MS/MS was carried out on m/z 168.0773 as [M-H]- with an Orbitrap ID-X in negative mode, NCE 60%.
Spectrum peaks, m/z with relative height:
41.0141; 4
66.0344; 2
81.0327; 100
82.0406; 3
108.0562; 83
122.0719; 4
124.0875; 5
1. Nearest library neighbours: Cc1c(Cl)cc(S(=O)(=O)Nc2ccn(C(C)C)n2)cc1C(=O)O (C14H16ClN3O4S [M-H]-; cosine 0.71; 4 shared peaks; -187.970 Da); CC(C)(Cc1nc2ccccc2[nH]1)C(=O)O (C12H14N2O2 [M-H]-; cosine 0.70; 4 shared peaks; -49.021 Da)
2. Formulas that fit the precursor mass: C7H11N3O2 (-3.3 ppm)
3. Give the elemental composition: C7H11N3O2
4. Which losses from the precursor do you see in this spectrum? CO2 (carbon dioxide) to 124.0875, CH2O2 (formic acid (or H2O + CO)) to 122.0719
5. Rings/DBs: 4
6. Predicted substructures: carboxylic acid
7. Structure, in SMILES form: CC(C)C(C(=O)O)c1ncn[nH]1
